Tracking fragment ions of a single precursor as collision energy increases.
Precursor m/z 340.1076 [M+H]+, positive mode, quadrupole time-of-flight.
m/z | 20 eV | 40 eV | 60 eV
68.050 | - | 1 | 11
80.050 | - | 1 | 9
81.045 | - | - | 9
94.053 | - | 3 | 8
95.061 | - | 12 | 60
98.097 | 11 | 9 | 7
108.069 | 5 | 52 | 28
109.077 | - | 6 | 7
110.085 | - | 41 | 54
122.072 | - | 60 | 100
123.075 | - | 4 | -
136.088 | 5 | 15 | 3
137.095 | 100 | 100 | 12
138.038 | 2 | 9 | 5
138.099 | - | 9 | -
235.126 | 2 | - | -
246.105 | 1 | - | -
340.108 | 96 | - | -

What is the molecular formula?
C13H17N5O4S
Identify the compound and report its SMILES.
CN(C)c1ccc(NS(=O)(=O)c2cn(C)c(=O)n(C)c2=O)cn1
